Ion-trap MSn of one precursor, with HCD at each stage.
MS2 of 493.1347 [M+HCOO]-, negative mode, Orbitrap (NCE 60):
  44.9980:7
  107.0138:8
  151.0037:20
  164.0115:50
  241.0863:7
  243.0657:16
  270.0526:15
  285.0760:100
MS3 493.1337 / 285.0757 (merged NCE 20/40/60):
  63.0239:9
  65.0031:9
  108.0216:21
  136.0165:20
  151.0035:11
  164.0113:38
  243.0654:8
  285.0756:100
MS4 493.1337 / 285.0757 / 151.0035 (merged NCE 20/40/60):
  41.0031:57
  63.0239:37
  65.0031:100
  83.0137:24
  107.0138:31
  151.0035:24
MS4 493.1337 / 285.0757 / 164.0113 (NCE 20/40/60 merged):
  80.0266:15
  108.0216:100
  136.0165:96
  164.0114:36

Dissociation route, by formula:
C23H25O12-, minus C7H12O7 gives C16H13O5-, minus C9H10O gives C7H3O4-
C23H25O12-, minus C7H12O7 gives C16H13O5-, minus C8H9O gives C8H4O4-
Question: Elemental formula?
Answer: C22H24O10
Question: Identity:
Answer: Isosakuranin
Question: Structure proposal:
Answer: C1(O)C(CO)OC(Oc2cc(O)c3c(c2)OC(c2ccc(OC)cc2)CC3=O)C(O)C1O
Question: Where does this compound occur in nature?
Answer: Prunus verecunda, Prunus leveilleana, Prunus serrulata, Prunus cerasoides
